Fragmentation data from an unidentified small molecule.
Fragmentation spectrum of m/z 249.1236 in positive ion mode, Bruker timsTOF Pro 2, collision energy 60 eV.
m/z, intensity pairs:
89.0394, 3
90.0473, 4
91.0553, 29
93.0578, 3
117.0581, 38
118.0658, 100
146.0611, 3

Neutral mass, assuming [M+H]+: 249.1236 - 1.0073 = 248.1163 Da.
Accurate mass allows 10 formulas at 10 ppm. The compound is C13H16N2O3 (+0.9 ppm, 7 rings plus double bonds).
Proposed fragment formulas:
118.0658 C8H8N+, loss of C5H9NO3
117.0581 C8H7N+, loss of C5H10NO3
93.0578 C6H7N+, loss of C7H10NO3
91.0553 C7H7+, loss of C6H10N2O3
90.0473 C7H6+, loss of C6H11N2O3
89.0394 C7H5+, loss of C6H12N2O3
Candidate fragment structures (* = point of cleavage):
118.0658 *C1CC1c1cccnc1
117.0581 *C1CC1c1cccnc1
93.0578 *C(*)c1cccnc1
Formula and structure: C13H16N2O3; CC(C(=O)O)N(C)C(=O)C1CC1c1cccnc1
